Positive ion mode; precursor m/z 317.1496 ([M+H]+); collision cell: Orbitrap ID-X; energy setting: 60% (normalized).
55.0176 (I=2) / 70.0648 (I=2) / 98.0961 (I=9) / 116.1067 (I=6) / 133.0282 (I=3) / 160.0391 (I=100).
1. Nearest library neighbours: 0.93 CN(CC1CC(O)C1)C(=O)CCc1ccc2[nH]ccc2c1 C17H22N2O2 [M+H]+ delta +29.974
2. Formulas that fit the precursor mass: C17H20N2O4 (+0.1 ppm), C14H24ClF3O2 (+2.0 ppm), C12H23F3N2O2S (-2.9 ppm), C13H27F2O2PS (-4.5 ppm); 22 CHNOPSFCl formulas within 5 ppm
3. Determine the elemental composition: C17H20N2O4
4. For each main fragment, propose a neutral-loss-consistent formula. 160.0391 C9H6NO2+, 116.1067 C6H14NO+, 98.0961 C6H12N+
5. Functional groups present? amide, imide, benzene ring, morpholine
6. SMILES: CC1CN(C(=O)CCN2C(=O)c3ccccc3C2=O)CC(C)O1
